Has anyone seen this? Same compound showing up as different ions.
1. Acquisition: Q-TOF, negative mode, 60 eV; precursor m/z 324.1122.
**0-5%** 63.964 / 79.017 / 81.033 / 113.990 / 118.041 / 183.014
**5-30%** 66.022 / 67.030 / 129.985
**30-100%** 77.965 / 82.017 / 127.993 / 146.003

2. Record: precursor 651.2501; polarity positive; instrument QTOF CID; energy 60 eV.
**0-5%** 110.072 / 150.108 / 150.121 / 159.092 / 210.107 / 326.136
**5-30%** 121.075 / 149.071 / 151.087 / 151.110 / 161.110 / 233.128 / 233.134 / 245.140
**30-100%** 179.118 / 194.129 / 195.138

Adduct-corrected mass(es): 325.1195 from 324.1122 as [M-H]-; 325.1214 from 651.2501 as [2M+H]+.
1. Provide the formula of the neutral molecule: C13H19N5O3S
2. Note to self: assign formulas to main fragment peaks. from the [2M+H]+ precursor, 194.129 C10H16N3O+; 179.118 C10H15N2O+; 151.087 C8H11N2O+; 149.071 C8H9N2O+; 121.075 C7H9N2+
3. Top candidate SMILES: CCn1cc(C2OCCCC2NS(=O)(=O)c2ncc[nH]2)cn1
4. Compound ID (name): rac-N-[(2R,3S)-2-(1-ethyl-1H-pyrazol-4-yl)oxan-3-yl]-1H-imidazole-2-sulfonamide
